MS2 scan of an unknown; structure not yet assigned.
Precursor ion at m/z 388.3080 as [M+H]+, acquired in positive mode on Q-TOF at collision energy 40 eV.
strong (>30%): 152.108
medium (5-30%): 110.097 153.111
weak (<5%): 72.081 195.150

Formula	C22H37N5O
Smiles	CCN1CCCC(CN(C)C(C)c2ncc(C(C)(C)C)o2)C1c1cnn(C)c1
